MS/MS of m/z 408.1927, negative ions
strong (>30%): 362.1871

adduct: [M+HCOO]-
formula: C22H25N3O2
fragments: 362.1871 C22H24N3O2-
smiles: c12ccccc1CCN2C(=O)c1ccc(NC(=O)CCC2CCNC2)cc1
instrument: Orbitrap ID-X
collision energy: 15% (normalized)
